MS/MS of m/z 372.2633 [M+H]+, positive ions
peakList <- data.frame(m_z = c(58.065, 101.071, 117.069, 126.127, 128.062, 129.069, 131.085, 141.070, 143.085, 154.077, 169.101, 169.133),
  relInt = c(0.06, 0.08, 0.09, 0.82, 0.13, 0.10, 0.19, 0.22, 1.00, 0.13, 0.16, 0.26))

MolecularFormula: C22H33N3O2. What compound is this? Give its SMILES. CC(CN1CCCCC1)NC(=O)NC1c2ccccc2CC12CCOCC2. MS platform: Orbitrap ID-X. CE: 60% (normalized).
